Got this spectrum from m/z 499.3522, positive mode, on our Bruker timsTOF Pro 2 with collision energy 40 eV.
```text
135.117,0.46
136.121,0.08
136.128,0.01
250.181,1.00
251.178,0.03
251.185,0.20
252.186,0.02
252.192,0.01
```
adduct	[2M+H]+
formula	C15H23NO2
smiles	O=C(NC12CC3CC(CC(C3)C1)C2)C1CCCO1
